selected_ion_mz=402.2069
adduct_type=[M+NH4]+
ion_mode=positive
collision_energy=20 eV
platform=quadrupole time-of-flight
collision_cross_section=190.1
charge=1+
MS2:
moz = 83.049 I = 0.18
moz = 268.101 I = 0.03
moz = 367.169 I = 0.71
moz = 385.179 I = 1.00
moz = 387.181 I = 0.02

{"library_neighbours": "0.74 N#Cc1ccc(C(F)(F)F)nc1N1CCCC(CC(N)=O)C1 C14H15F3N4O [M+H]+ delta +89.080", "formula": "C18H28N2O5S", "fragments": "385.179 C18H29N2O5S+, 367.169 C18H27N2O4S+, 83.049 C5H7O+", "groups": "amide, alcohol, sulfonamide, benzene ring", "smiles": "C1OCCC1(O)CNC(=O)CCc1ccc(S(=O)(=O)N(CC)CC)cc1"}
